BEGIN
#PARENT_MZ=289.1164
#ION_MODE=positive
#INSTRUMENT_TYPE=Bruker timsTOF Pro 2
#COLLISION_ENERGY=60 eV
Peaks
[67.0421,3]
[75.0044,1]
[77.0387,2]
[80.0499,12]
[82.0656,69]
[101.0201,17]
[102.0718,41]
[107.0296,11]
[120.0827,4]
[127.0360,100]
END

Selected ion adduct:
[M+H]+
Exact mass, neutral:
288.1086
PRECURSOR_FORMULA:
C13H16F3N2O2+
Fragment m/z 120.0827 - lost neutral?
C8H5F2NO
Assigned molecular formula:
C13H15F3N2O2
Rings/DBs:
6
Can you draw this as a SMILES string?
O=C(NCc1ccc(F)c(F)c1)N1CC(F)CC1CO
